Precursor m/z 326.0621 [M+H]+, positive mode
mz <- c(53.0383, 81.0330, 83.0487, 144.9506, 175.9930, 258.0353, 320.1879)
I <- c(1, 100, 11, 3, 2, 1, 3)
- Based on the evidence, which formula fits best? C15H16ClNO3S
- Write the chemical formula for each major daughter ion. 144.9506 C5H2ClOS+, 83.0487 C5H7O+, 81.0330 C5H5O+
- Translate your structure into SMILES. O=C(c1ccc(Cl)s1)N(Cc1ccco1)C1CCOCC1
- MS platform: Orbitrap ID-X
- Which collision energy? 20% (normalized)
